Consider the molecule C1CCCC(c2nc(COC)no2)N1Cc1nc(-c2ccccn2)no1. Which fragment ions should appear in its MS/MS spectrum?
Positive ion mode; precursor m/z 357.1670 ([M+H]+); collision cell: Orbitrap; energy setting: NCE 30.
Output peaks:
96.0807:999 99.0553:35 128.1070:52 139.0867:36 182.1289:27 210.1240:152 243.1242:417
